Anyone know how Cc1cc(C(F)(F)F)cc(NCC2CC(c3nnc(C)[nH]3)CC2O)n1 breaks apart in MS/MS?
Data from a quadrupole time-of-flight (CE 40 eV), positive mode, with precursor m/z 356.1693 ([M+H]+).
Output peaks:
(84.056 3)
(96.056 2)
(121.077 3)
(134.072 21)
(147.080 12)
(150.103 7)
(160.037 3)
(160.088 2)
(162.103 100)
(177.064 7)
(189.064 59)
